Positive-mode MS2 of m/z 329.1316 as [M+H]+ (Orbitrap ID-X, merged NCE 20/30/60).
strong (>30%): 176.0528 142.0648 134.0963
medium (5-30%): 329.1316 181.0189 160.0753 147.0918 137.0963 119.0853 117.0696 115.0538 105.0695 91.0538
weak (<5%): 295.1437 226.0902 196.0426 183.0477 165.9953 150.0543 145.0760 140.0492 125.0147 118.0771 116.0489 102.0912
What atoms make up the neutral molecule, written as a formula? C18H20N2O2S. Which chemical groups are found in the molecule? methoxy, aniline nitrogen, benzene ring. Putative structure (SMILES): COc1ccc(OC)c(NC(=S)N2CCc3ccccc3C2)c1.
